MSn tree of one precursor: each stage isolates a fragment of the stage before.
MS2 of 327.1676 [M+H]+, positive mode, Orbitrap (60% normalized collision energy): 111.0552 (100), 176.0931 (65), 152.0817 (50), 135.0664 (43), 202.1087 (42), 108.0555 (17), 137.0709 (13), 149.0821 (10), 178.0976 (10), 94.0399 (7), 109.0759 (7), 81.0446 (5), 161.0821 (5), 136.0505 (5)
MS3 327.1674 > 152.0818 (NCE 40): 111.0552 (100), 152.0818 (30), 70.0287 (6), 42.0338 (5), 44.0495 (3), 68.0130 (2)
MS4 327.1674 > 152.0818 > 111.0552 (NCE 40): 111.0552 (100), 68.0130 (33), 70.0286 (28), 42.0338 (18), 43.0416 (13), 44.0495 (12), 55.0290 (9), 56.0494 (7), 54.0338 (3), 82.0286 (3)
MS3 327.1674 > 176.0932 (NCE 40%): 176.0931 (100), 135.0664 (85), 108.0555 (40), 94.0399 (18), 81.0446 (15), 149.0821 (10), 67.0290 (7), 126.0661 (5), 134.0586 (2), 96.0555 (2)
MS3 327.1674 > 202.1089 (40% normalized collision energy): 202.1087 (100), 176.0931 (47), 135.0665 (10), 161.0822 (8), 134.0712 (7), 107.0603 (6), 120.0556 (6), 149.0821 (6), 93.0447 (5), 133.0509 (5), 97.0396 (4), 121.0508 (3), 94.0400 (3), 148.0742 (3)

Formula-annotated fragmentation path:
C15H19N8O+ -(C8H9N5)-> C7H10N3O+ -(C2H3N)-> C5H7N2O+
C15H19N8O+ -(C7H9N3O)-> C8H10N5+
C15H19N8O+ -(C5H7N3O)-> C10H12N5+
Q: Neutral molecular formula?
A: C15H18N8O
Q: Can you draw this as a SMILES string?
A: c1(N2CCN(c3nccn4c(C)nnc34)CC2)cc(OC)ncn1
